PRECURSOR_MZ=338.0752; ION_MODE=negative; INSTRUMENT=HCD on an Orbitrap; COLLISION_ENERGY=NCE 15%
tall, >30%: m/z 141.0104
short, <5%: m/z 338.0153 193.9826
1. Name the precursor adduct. [M-H]-
2. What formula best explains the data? C17H16ClF2NO2
3. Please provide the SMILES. Cc1cc(Cl)ccc1OCCCC(=O)Nc1ccc(F)cc1F
